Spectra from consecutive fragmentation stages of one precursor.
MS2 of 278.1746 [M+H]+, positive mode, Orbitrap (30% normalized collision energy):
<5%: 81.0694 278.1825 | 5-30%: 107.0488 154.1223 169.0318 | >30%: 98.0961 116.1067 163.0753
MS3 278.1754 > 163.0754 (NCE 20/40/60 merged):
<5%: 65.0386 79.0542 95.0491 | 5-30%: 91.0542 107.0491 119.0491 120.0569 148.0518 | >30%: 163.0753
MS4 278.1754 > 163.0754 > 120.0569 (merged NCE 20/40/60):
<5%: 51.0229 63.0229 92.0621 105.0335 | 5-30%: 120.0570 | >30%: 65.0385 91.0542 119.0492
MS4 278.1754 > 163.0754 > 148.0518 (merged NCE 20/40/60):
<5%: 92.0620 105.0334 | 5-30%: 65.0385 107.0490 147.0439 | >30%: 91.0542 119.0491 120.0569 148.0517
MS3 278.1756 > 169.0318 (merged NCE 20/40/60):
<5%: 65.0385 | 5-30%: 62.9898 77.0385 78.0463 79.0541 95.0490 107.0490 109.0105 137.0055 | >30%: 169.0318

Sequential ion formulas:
C16H24NO3+ -(C6H13NO)-> C10H11O2+ -(C2H3O)-> C8H8O+
C16H24NO3+ -(C6H13NO)-> C10H11O2+ -(CH3)-> C9H8O2+
Formula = C16H23NO3
Smiles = CC(C)c1ccc(C(=O)NC2CCCCC2O)c(O)c1
